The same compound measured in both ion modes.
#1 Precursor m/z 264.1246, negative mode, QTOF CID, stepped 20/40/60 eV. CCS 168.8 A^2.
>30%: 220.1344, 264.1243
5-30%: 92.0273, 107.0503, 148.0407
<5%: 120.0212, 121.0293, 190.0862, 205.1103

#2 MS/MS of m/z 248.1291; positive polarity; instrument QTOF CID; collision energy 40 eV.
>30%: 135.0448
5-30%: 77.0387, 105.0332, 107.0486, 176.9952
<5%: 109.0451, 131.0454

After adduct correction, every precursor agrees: 265.1319 from 264.1246 as [M-H]-, 265.1324 from 248.1291 as [M+H-H2O]+.
What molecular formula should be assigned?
C14H19NO4
Peak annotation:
from the [M-H]- precursor, 220.1344 C13H18NO2-; 205.1103 C12H15NO2-; 148.0407 C8H6NO2-; 107.0503 C7H7O-; 92.0273 C6H4O-
Please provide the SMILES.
COc1ccc(C(=O)NC(C(=O)O)C(C)(C)C)cc1
